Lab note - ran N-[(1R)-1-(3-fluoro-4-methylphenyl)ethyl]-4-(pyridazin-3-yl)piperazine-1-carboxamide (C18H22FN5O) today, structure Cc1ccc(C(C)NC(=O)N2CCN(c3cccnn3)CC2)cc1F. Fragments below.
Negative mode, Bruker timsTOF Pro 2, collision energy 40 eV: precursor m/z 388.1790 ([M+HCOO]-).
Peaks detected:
94.0399	73	C4H4N3-
108.0545	5
120.0572	4	C6H6N3-
134.0607	2
163.0984	100	C8H11N4-
178.0662	4
CCS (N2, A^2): 210.6
